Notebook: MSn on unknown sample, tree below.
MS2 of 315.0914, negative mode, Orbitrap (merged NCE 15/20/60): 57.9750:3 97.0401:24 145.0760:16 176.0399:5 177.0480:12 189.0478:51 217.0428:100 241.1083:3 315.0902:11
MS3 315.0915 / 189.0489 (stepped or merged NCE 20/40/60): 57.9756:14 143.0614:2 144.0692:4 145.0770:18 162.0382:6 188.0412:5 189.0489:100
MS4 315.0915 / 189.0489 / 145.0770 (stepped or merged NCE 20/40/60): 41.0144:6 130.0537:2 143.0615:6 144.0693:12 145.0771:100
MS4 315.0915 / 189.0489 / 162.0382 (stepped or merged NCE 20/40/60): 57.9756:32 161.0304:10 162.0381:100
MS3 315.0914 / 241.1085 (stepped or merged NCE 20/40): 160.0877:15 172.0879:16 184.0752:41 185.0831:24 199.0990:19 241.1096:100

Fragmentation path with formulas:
C15H15N4O2S-, minus C5H6N2O2 gives C10H9N2S-, minus CS gives C9H9N2-
C15H15N4O2S-, minus C5H6N2O2 gives C10H9N2S-, minus CHN gives C9H8NS-
Ionized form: [M-H]-. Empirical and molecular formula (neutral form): C15H16N4O2S. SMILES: Cc1cc(NC(=O)CSc2nc3cc(C)c(C)cc3[nH]2)no1.
